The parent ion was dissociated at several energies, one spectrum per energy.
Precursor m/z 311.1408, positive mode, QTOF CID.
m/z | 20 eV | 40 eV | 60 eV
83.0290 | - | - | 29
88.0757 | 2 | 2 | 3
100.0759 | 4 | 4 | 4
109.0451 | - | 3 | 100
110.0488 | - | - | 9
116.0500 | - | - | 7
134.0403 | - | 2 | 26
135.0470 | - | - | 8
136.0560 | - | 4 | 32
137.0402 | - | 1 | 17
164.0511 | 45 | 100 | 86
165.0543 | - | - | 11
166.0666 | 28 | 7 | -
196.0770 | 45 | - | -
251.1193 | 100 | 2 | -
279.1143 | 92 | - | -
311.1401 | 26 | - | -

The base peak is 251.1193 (C13H16FN2O2+) when the collision energy is low and 109.0451 (C7H6F+) when it is high.
Q: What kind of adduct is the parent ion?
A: [M+H]+
Q: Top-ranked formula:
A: C15H19FN2O4
Q: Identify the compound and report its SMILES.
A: COC(=O)c1cc(F)c(C)c(NCC(=O)N2CCOCC2)c1
